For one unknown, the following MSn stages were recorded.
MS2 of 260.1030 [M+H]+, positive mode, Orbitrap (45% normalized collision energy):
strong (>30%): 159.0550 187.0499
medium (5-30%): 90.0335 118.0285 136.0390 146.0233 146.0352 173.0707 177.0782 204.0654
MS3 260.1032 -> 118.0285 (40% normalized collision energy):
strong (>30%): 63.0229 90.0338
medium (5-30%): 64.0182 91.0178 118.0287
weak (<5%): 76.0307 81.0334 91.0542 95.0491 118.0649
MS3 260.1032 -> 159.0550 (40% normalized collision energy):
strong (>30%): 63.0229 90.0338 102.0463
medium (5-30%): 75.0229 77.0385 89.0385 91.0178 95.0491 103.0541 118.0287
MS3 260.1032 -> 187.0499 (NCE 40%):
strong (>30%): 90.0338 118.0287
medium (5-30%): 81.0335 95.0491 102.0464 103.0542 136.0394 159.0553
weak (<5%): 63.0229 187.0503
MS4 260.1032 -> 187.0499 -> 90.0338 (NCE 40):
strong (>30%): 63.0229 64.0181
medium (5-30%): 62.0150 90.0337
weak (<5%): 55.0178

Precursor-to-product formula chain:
C13H14N3O3+ -(C6H10N2O2)-> C7H4NO+
C13H14N3O3+ -(C4H7NO2)-> C9H7N2O+
C13H14N3O3+ -(C3H7NO)-> C10H7N2O2+ -(C4H3NO2)-> C6H4N+
Q: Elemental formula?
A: C13H13N3O3
Q: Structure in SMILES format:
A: Cc1nnc(-c2cccc(C(=O)N3CC(O)C3)c2)o1
